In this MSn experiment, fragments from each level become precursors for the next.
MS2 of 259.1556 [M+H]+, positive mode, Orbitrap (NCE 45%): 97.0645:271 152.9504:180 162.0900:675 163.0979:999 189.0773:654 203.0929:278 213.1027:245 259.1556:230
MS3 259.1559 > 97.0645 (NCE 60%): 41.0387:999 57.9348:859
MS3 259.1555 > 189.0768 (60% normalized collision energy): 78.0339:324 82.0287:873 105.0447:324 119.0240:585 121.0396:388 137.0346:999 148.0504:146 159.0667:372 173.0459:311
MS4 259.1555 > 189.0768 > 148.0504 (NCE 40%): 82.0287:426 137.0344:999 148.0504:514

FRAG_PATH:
C14H19N4O+ -(C8H10N4)-> C6H9O+
C14H19N4O+ -(C5H10)-> C9H9N4O+ -(C2H3N)-> C7H6N3O+
1. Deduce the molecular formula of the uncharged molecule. C14H18N4O
2. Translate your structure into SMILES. Cc1nn(C)c2ncc(NC(=O)C3CC3(C)C)cc12
